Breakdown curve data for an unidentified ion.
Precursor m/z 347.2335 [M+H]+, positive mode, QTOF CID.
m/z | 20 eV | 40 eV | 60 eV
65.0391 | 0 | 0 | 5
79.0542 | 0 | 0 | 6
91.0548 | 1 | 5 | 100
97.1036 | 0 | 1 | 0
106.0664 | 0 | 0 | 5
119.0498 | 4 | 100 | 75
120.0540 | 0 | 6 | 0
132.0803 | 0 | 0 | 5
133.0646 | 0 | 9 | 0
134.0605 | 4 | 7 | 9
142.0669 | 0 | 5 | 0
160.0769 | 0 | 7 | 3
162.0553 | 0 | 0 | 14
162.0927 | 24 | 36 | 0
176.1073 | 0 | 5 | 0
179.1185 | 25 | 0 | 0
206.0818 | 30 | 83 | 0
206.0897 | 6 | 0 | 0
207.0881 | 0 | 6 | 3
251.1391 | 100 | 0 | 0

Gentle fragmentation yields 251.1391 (C13H19N2O3+) as the main ion, while stronger fragmentation makes 91.0548 (C7H7+) the main ion.
- From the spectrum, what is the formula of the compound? C20H30N2O3
- Which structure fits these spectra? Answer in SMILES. CC(OC1CCCCCC1)C(=O)NCc1cccc(C(=O)N(C)C)c1
